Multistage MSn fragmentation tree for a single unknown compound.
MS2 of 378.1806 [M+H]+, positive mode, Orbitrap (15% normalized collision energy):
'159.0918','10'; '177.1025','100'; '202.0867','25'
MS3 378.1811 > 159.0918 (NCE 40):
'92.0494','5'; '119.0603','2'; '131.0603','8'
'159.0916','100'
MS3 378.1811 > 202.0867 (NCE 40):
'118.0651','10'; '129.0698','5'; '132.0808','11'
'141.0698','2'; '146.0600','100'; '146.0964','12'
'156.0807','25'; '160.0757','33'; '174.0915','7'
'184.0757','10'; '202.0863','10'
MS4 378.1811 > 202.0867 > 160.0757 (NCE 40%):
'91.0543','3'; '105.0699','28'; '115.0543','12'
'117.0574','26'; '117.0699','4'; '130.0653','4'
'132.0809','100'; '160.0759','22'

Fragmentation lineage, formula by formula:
C22H24N3O3+ -(C12H13NO3)-> C10H11N2+
C22H24N3O3+ -(C10H12N2O)-> C12H12NO2+ -(C2H2O)-> C10H10NO+
What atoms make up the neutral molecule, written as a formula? C22H23N3O3. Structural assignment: O=C1Cc2cc(CCCC(=O)Nc3ccccc3N3CCCC3=O)ccc2N1.
